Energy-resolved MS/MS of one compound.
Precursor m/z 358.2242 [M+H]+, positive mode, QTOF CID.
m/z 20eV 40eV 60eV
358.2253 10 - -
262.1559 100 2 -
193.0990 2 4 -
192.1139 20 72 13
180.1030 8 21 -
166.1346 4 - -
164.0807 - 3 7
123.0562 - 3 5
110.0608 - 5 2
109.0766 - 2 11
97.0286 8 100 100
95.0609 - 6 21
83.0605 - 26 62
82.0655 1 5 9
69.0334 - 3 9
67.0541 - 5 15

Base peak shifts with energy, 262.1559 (C14H20N3O2+) first, then 97.0286 (C5H5O2+) at the top of the ramp.
Key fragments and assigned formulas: 262.1559 C14H20N3O2+, 192.1139 C10H14N3O+, 180.1030 C10H14NO2+, 109.0766 C6H9N2+, 97.0286 C5H5O2+, 95.0609 C5H7N2+, 83.0605 C4H7N2+, 67.0541 C5H7+. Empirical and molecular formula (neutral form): C19H27N5O2. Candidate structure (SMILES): Cc1ccn(C2CCN(C(=O)C3CCOC3c3cnn(C)c3C)CC2)n1. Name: 1-[(2S,3S)-2-(1,5-dimethyl-1H-pyrazol-4-yl)oxolane-3-carbonyl]-4-(3-methyl-1H-pyrazol-1-yl)piperidine.
